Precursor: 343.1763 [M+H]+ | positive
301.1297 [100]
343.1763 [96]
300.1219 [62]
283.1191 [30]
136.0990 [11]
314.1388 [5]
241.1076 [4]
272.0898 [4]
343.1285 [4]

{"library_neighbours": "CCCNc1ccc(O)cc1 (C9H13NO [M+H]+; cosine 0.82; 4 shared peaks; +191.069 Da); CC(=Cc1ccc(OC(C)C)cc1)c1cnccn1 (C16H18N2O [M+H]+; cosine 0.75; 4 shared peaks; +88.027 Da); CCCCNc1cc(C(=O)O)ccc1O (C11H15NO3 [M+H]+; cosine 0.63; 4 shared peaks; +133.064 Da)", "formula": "C18H22N4O3", "fragments": "314.1388 C16H18N4O3+; 301.1297 C15H17N4O3+; 300.1219 C15H16N4O3+; 283.1191 C15H15N4O2+; 272.0898 C13H12N4O3+; 241.1076 C13H13N4O+; 136.0990 C8H12N2+", "neutral_losses": "C3H6 (propene) to 301.1297", "smiles": "CCN(c1ccc(NC(=O)c2cnc(C(=O)OC)cn2)cc1)C(C)C", "instrument": "Orbitrap ID-X", "collision_energy": "NCE 20%"}
